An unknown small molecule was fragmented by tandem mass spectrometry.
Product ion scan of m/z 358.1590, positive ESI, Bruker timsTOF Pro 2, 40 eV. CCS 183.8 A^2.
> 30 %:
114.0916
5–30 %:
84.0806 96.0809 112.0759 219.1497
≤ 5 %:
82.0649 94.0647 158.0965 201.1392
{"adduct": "[M+H]+", "formula": "C19H23N3O2S", "smiles": "O=C(CN1CCCC(O)C1)Nc1cccc(CSc2ccccn2)c1"}
